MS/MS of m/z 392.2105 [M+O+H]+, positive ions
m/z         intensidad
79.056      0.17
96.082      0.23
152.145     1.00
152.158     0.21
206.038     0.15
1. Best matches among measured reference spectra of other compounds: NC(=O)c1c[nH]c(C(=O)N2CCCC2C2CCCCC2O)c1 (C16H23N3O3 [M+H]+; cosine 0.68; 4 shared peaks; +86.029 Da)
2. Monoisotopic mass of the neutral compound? 375.2093
3. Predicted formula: C19H29N5OS
4. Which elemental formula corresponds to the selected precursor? C19H30N5O2S+
5. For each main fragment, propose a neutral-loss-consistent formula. 206.038 C9H8N3OS+, 152.145 C10H18N+, 96.082 C6H10N+, 79.056 C6H7+
6. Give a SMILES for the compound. CCc1csc(-n2cc(C(=O)NCC3CCCN(CC(C)C)C3)cn2)n1
7. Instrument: Bruker timsTOF Pro 2
8. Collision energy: 40 eV
9. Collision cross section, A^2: 205.4
